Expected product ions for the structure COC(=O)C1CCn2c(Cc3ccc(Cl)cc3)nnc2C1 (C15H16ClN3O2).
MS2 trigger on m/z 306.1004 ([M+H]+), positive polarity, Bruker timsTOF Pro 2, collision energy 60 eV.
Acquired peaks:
tall (30-100%) at m/z 125.0156 134.0719.
medium (5-30%) at m/z 77.0392 78.0342 80.0502 89.0388 93.0446 99.0001 106.0659 246.0796.
short (0-5%) at m/z 79.0541 90.0472 95.0485 131.0604 133.0641 143.0735 207.0554 244.0627.
CCS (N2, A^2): 169.5
